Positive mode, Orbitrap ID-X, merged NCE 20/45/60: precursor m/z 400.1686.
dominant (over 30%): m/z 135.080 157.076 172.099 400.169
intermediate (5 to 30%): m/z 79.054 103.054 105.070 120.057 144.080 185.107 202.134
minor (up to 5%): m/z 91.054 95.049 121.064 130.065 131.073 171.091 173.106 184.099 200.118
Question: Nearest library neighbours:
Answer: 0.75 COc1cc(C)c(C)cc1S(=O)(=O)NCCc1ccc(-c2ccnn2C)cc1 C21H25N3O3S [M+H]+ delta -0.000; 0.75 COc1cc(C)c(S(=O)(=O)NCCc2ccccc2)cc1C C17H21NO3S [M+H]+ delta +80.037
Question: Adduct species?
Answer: [M+H]+
Question: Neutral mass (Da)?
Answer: 399.1617
Question: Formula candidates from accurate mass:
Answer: C19H27F2N3S2 (-0.3 ppm), C21H25N3O3S (-0.8 ppm), C15H30ClN3O5S (+4.6 ppm); 56 CHNOPSFCl formulas within 5 ppm
Question: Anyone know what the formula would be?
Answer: C21H25N3O3S
Question: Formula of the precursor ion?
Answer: C21H26N3O3S+
Question: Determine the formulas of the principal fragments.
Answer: 202.134 C12H16N3+; 185.107 C12H13N2+; 172.099 C11H12N2+; 157.076 C10H9N2+; 135.080 C9H11O+; 105.070 C8H9+; 103.054 C8H7+; 79.054 C6H7+
Question: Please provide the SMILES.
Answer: c1(-c2ccnn2C)ccc(CCNS(=O)(=O)CCc2ccc(OC)cc2)cc1
